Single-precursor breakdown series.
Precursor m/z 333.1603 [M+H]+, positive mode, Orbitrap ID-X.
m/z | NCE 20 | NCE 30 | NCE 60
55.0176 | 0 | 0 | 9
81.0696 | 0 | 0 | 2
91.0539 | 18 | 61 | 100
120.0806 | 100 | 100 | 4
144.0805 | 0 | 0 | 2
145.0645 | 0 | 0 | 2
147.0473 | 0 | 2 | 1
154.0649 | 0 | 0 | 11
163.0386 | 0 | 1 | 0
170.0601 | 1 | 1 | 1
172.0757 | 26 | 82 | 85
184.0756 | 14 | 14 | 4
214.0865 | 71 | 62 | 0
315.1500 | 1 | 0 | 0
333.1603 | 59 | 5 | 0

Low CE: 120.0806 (C8H10N+) most intense. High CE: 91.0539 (C7H7+) most intense.
Which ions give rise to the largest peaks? 214.0865 C13H12NO2+, 184.0756 C12H10NO+, 172.0757 C11H10NO+, 154.0649 C11H8N+, 120.0806 C8H10N+, 91.0539 C7H7+
Give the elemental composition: C21H20N2O2
Predicted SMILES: CC(=O)Nc1cccc2ccc3c(c12)CN(Cc1ccccc1)CO3
